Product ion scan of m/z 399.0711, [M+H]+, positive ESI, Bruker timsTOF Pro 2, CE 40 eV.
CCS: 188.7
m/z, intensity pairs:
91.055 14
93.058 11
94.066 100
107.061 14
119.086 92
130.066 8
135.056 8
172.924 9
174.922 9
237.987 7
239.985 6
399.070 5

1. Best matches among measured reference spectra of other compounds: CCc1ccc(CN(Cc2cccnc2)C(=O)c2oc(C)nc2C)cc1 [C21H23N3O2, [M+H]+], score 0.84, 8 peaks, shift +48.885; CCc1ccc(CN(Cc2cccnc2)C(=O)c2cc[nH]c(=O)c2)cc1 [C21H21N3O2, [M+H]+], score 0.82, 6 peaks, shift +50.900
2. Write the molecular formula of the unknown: C20H19BrN2O2
3. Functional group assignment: amide; benzene ring; pyridine; furan; aryl bromide
4. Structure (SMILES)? c1(CN(Cc2ccc(CC)cc2)C(=O)c2ccc(Br)o2)cccnc1
5. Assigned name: 5-bromo-N-[(4-ethylphenyl)methyl]-N-[(pyridin-3-yl)methyl]furan-2-carboxamide
